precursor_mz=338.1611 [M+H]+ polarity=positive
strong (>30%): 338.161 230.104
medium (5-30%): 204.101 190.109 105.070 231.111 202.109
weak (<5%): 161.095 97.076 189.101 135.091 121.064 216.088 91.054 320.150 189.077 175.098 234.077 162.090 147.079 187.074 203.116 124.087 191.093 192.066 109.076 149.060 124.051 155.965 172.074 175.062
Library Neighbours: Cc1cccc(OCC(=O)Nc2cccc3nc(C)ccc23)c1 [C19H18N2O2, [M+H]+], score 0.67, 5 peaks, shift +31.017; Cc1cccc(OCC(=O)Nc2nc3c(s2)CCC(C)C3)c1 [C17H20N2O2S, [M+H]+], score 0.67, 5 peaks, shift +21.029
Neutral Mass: 337.1539
Formula: C18H19N5O2
Fragments: 230.104 C11H12N5O+; 202.109 C10H12N5+; 190.109 C9H12N5+; 105.070 C8H9+; 97.076 C5H9N2+
Smiles: n1c(C)cc(C)n1-c1cc(NC(=O)COc2ccccc2C)ncn1
Instrument: Orbitrap ID-X
Collision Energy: stepped or merged NCE 20/30/60
